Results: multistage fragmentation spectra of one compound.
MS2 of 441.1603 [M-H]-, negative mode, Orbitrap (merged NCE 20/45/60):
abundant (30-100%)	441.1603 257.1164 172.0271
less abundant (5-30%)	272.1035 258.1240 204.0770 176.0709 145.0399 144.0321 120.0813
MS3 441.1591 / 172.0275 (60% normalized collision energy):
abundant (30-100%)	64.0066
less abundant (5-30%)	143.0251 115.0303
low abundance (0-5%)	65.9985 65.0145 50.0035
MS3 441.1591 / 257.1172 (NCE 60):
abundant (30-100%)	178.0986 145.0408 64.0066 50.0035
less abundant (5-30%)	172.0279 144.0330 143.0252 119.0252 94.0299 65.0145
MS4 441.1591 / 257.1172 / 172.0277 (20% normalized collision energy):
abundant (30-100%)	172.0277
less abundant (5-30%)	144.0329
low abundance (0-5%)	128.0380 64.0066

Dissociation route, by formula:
C22H25N4O4S-, minus C13H21N2O2S gives C9H4N2O2-
{"formula": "C22H26N4O4S", "smiles": "Cc1ccc(N(C)S(=O)(=O)c2cc(-c3[nH]ncc3C(=O)N3CCCCC3)oc2C)cc1", "name": "N,2-DIMETHYL-N-(4-METHYLPHENYL)-5-[4-(PIPERIDINE-1-CARBONYL)-1H-PYRAZOL-5-YL]FURAN-3-SULFONAMIDE"}
